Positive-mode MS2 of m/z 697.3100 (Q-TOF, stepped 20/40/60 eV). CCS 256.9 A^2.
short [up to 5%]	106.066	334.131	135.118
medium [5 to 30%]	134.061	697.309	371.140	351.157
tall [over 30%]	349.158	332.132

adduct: [2M+H]+
neutral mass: 348.1508
formula: C18H24N2O3S
precursor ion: C36H49N4O6S2+
smiles: CC1(C)C2CCC13CS(=O)(=O)N(Cc1ccc(C(N)=O)cc1)C3C2
